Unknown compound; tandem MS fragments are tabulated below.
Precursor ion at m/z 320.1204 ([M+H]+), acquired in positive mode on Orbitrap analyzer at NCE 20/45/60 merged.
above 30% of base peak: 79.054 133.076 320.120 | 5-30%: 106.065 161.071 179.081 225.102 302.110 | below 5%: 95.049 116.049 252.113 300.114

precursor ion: C16H16F2N3O2+
formula: C16H15F2N3O2
smiles: O=C(Nc1cccc(OC(F)F)c1)c1ncnc2c1CCCC2
